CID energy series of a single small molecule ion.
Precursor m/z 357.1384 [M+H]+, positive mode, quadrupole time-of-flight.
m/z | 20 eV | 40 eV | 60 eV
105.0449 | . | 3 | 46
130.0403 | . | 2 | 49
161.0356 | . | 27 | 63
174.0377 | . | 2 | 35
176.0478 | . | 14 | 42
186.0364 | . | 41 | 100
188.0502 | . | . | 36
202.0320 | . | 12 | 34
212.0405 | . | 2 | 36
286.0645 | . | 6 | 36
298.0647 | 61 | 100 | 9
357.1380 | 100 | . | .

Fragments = 298.0647 C15H12N3O2S+, 286.0645 C14H12N3O2S+, 212.0405 C12H8N2S+, 161.0356 C8H5N2O2+, 130.0403 C7H4N3+, 105.0449 C6H5N2+
Formula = C18H20N4O2S
Name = (3R)-1-[6-(2,5-dimethylthiophen-3-yl)-3-methyl-[1,2]oxazolo[5,4-b]pyridine-4-carbonyl]pyrrolidin-3-amine
Smiles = Cc1cc(-c2cc(C(=O)N3CCC(N)C3)c3c(C)noc3n2)c(C)s1
